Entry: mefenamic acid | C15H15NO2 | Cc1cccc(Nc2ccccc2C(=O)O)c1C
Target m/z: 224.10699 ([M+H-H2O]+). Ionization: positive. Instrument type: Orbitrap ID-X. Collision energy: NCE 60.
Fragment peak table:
dominant (above 30% of base peak): 209.08397 [C14H11NO+]. intermediate (5-30%): 180.08099 [C13H10N+], 181.08917 [C13H11N+], 208.07619 [C14H10NO+], 224.10763 [C15H14NO+].
